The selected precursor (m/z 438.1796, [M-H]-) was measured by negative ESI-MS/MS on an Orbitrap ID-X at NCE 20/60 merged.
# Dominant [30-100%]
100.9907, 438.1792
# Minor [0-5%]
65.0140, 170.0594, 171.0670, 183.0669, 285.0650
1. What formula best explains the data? C22H26ClN7O
2. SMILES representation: O=C(C1CCCN(c2ccc3[nH]c(C4(n5cc(Cl)cn5)CC4)nc3n2)C1)N1CCCC1
